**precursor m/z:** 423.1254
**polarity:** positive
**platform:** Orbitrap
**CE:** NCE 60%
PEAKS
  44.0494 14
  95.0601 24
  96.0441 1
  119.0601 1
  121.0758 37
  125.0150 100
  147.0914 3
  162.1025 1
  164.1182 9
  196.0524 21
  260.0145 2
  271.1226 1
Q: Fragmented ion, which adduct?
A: [M+H]+
Q: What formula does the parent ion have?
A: C19H24ClN4O3S+
Q: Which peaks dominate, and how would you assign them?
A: 196.0524 C10H11ClNO+, 125.0150 C7H6Cl+, 121.0758 C7H9N2+, 95.0601 C5H7N2+, 44.0494 C2H6N+
Q: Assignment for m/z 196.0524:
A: C10H11ClNO+
Q: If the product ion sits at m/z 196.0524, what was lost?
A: C9H13N3O2S
Q: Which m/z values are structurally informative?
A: 125.0150 = chlorobenzyl
Q: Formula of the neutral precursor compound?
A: C19H23ClN4O3S
Q: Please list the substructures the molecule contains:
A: amide; aniline nitrogen; sulfonamide; benzene ring; pyridine; piperazine; aryl chloride
Q: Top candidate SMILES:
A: O=C(Cc1ccccc1Cl)NCCS(=O)(=O)N1CCN(c2ccccn2)CC1
